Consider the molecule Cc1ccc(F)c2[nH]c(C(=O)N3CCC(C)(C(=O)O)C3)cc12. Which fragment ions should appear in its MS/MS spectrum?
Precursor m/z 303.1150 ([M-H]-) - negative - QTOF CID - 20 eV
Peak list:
  303.116|883
  273.105|33
  259.126|999
  191.062|83
  148.057|97
Collision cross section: 171.6
